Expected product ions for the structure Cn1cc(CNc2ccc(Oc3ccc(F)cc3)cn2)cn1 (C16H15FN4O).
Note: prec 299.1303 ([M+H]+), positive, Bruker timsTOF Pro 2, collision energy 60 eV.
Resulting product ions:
strong (>30%): 95.061 [C5H7N2+] 133.045
medium (5-30%): 79.042 106.053 [C6H6N2+] 140.050 [C10H6N+] 158.041 [C10H5FN+] 188.051 [C11H7FNO+]
weak (<5%): 78.034 [C5H4N+] 83.030 [C5H4F+] 83.061 [C4H7N2+] 95.030 [C6H4F+] 105.045 [C6H5N2+] 109.045 [C7H6F+] 134.040 217.078 [C12H10FN2O+]
CCS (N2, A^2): 171.2
